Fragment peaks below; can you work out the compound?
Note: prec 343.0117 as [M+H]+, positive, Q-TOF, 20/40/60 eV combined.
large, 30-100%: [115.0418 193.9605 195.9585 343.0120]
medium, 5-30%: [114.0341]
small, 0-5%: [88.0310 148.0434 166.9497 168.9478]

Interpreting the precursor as [M+H]+ gives M = 343.0117 - 1.0073, i.e. 342.0044 Da.
Elemental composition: C13H15BrN2O2S, +1.9 ppm, RDBE 7.
Annotated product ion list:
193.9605 C8H5BrN+, loss of C5H11NO2S
148.0434 C5H10NO2S+, loss of C8H6BrN
115.0418 C8H5N+, loss of C5H11BrNO2S
114.0341 C8H4N+, loss of C5H12BrNO2S
Interpreted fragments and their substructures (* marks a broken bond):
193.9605 *Cc1cc(C#N)ccc1Br
148.0434 *N(C)C1CCS(=O)(=O)C1
115.0418 *Cc1cc(C#N)ccc1*
114.0341 *Cc1cc(C#N)ccc1*
Taken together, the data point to CN(Cc1cc(C#N)ccc1Br)C1CCS(=O)(=O)C1 (C13H15BrN2O2S).
Record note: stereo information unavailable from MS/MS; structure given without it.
